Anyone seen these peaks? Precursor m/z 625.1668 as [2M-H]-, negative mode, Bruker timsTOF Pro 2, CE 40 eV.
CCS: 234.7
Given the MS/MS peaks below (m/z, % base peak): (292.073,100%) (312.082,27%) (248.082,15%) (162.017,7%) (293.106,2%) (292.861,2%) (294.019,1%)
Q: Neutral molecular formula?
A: C16H12FN3O3
Q: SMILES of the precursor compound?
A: O=C(Cc1n[nH]c2ccccc12)Nc1cc(C(=O)O)ccc1F
Q: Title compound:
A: 4-fluoro-3-[2-(1H-indazol-3-yl)acetamido]benzoic acid
